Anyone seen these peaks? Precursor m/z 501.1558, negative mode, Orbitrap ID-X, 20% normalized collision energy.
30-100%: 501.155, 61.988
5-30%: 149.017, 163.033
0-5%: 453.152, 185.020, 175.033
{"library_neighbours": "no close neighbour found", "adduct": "[M-H]-", "formula": "C23H30N6OS3", "neutral_losses": "CH4S (methanethiol) to 453.152", "class": "Amino acids, peptides, and analogues", "smiles": "c1(SC)nc(C)cc(SC)c1NC(=O)CN1CCN(CCSc2nc3ccccc3[nH]2)CC1"}
